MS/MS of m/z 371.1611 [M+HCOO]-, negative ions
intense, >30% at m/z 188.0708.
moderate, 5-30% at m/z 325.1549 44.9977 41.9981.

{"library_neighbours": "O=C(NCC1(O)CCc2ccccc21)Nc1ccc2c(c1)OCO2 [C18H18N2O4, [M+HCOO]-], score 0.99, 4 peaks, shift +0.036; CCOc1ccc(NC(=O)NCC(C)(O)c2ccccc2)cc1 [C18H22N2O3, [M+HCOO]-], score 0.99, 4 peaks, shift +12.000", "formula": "C19H22N2O3", "fragments": "325.1549 C19H21N2O3-, 188.0708 C11H10NO2-, 41.9981 CNO-", "groups": "alcohol, urea, benzene ring", "smiles": "CCOc1ccc(NC(=O)NCC2(O)Cc3ccccc3C2)cc1", "instrument": "Orbitrap ID-X", "collision_energy": "20% (normalized)"}
